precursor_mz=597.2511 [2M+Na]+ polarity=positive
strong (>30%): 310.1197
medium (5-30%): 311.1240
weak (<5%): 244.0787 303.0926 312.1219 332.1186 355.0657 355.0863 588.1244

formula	C12H21N3O3S
fragments	310.1197 C12H21N3NaO3S+
rdbe	4
instrument	Bruker timsTOF Pro 2
collision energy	20 eV
ccs	260.8
